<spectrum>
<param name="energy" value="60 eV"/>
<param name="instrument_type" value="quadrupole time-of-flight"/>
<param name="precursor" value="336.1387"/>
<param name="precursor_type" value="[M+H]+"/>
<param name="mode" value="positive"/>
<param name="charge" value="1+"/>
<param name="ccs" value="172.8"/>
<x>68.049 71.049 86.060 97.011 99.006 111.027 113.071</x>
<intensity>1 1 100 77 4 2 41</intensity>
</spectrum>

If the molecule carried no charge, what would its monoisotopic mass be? 335.1304. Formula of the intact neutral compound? C16H21N3O3S. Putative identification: 1-{3-[5-(propan-2-yl)-1,3,4-oxadiazol-2-yl]morpholin-4-yl}-3-(thiophen-2-yl)propan-1-one. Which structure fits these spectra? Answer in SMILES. CC(C)c1nnc(C2COCCN2C(=O)CCc2cccs2)o1.
